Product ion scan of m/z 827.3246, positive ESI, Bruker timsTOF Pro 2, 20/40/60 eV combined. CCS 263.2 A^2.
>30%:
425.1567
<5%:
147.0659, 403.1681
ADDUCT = [2M+Na]+
FORMULA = C21H21F3N4O
SMILES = Cc1cnc2c(cnn2CC(=O)NCC2(c3cccc(C(F)(F)F)c3)CCC2)c1
